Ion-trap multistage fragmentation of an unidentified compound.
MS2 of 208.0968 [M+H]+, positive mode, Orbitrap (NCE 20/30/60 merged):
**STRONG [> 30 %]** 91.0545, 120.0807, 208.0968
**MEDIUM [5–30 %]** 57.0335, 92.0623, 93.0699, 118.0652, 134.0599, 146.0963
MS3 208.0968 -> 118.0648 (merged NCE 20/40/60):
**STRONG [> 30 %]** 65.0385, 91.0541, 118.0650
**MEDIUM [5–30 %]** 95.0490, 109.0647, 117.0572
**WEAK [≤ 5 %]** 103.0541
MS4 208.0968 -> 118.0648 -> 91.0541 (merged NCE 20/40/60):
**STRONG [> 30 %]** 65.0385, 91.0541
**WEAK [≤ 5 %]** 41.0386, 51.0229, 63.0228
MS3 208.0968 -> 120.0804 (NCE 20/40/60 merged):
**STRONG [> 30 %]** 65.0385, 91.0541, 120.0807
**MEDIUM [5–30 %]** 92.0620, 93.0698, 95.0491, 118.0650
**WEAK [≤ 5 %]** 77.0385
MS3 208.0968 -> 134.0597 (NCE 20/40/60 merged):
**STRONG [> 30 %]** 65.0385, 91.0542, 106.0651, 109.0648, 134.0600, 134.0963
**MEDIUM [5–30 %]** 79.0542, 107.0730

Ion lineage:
C11H14NO3+ -(C3H6O3)-> C8H8N+ -(CHN)-> C7H7+
C11H14NO3+ -(C3H4O3)-> C8H10N+
C11H14NO3+ -(C3H6O2)-> C8H8NO+
formula	C11H13NO3
class	Benzenoids > Benzene and substituted derivatives > Toluenes
name	Toloxatone
smiles	c1(N2CC(CO)OC2=O)cccc(C)c1
